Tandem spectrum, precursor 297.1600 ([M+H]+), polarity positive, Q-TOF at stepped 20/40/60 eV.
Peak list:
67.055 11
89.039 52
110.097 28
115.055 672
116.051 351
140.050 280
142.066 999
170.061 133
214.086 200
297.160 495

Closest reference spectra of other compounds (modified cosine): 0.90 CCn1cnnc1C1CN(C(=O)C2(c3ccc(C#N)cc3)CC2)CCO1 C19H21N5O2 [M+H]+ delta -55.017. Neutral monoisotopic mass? 296.1525. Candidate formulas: C18H20N2O2 (+0.8 ppm), C8H18F2N8O2 (+2.2 ppm), C11H25N2O5P (+8.8 ppm), C14H16N8 (+9.9 ppm); 25 CHNOPSFCl formulas within 10 ppm. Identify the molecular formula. C18H20N2O2. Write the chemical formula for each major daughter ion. 142.066 C10H8N+; 116.051 C8H6N+; 115.055 C9H7+. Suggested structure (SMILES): N#Cc1ccc(C2(C(=O)N3CCOC(C4CC4)C3)CC2)cc1.
